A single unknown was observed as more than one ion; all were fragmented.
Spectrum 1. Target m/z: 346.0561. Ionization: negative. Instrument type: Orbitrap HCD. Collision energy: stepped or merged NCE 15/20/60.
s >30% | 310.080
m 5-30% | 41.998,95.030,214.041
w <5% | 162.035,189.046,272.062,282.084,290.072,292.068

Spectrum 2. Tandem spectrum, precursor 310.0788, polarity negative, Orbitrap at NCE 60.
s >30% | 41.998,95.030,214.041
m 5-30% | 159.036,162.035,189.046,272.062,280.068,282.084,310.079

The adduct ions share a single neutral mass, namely 311.0867 from 346.0561 as [M+Cl]-, 311.0861 from 310.0788 as [M-H]-.
FORMULA	C17H11F2N3O
FRAGMENTS	from the [M-H]- precursor, 282.084 C16H10F2N3-, 272.062 C17H7FN3-, 95.030 C6H4F-, 41.998 CNO-
SMILES	c1cc(F)ccc1C(=O)Nc1cnc(-c2ccc(F)cc2)nc1
